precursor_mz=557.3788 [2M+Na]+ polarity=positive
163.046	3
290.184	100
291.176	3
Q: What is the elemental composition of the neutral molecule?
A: C14H25N3O2
Q: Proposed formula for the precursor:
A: C28H50N6NaO4+
Q: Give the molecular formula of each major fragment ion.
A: 290.184 C14H25N3NaO2+
Q: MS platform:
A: Bruker timsTOF Pro 2
Q: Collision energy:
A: 60 eV
Q: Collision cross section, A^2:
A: 240.3
